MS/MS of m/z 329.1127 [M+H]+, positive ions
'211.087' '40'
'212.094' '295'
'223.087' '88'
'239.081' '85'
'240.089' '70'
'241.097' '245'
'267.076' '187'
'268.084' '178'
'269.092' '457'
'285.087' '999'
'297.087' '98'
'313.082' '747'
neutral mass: 328.1059
formula: C17H16N2O5
class: Organoheterocyclic compounds > Diazanaphthalenes > Naphthyridines
groups: carboxylic acid, methoxy, benzene ring, pyridine
smiles: COc1cc2nc(O)c3c(C)nc(C)c(C(=O)O)c3c2cc1OC
instrument: Orbitrap ID-X
collision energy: NCE 60
